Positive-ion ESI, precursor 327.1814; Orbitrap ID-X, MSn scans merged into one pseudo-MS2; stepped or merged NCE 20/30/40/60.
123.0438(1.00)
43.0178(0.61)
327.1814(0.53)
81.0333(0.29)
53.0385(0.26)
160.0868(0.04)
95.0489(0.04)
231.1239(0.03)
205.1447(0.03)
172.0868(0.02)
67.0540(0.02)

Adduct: [M+H]+
Candidate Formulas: C18H22N4O2 (-0.5 ppm), C18H30OS2 (+1.0 ppm), C13H25F3N4S (-3.3 ppm), C15H23FN4O3 (-4.0 ppm); 17 CHNOPSFCl formulas within 5 ppm
Formula: C18H22N4O2
Precursor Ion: C18H23N4O2+
Fragments: 123.0438 C7H7O2+; 81.0333 C5H5O+; 53.0385 C4H5+
Smiles: Cc1ccnc(N2CC3CN(C(=O)c4cc(C)oc4C)CC3C2)n1
